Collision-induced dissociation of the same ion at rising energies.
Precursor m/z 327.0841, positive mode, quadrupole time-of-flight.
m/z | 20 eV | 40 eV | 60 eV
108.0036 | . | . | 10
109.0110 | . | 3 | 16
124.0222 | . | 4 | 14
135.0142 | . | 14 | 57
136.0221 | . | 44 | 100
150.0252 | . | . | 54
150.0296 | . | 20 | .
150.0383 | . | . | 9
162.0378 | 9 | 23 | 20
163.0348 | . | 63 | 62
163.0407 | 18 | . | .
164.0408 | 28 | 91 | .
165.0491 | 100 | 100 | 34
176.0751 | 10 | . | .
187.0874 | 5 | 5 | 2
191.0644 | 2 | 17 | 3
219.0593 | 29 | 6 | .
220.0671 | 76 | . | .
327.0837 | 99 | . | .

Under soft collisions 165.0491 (C8H9N2S+) leads; under hard collisions 136.0221 (C7H6NS+) leads.
Q: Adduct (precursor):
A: [M+H]+
Q: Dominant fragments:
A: 220.0671 C11H12N2OS+; 219.0593 C11H11N2OS+; 191.0644 C10H11N2S+; 165.0491 C8H9N2S+; 164.0408 C8H8N2S+; 163.0407 C6H11O3S+; 150.0252 C7H6N2S+; 136.0221 C7H6NS+
Q: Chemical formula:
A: C14H18N2O3S2
Q: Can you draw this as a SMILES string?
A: CCCS(=O)(=O)C(C)C(=O)N(C)c1nc2ccccc2s1
